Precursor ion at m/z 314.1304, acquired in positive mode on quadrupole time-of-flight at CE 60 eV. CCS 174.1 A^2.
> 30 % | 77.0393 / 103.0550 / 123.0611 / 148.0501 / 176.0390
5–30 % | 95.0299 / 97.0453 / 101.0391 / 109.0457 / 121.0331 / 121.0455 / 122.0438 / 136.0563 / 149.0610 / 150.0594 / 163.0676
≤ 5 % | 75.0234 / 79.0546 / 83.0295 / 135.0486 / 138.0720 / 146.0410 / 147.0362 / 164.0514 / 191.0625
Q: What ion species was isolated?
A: [M+H]+
Q: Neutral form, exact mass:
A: 313.1227
Q: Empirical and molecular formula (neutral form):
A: C17H16FN3O2
Q: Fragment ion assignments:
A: 176.0390 C9H5FN2O+, 148.0501 C7H6N3O+, 123.0611 C8H8F+
Q: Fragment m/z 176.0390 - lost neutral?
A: C8H12NO
Q: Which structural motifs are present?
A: benzene ring; aryl fluoride
Q: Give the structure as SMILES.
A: Cc1cc(F)ccc1Cc1noc(-c2noc3c2CCCC3)n1
Q: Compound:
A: 3-{3-[(4-fluoro-2-methylphenyl)methyl]-1,2,4-oxadiazol-5-yl}-4,5,6,7-tetrahydro-1,2-benzoxazole
